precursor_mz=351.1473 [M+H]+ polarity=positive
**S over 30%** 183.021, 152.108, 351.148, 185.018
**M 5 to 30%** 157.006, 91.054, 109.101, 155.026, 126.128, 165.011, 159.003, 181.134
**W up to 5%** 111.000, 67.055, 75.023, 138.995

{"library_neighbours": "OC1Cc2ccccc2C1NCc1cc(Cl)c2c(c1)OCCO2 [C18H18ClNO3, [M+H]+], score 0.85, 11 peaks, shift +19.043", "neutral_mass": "350.1397", "formula": "C18H23ClN2O3", "smiles": "O=C(NCc1cc(Cl)c2c(c1)OCCO2)N1CCC2(CCCC2)C1", "instrument": "Bruker timsTOF Pro 2", "collision_energy": "stepped 20/40/60 eV", "ccs": "188.3"}
